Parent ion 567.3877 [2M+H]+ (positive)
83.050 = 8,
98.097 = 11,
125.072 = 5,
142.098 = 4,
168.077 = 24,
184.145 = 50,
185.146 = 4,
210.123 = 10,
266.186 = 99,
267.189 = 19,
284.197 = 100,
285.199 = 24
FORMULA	C14H25N3O3
PRECURSOR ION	C28H51N6O6+
SMILES	CC(C)N1C(=O)NC2CN(C(=O)CC(C)(C)O)CCC21
INSTRUMENT	Bruker timsTOF Pro 2
COLLISION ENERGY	stepped 20/40/60 eV
CCS	226.9
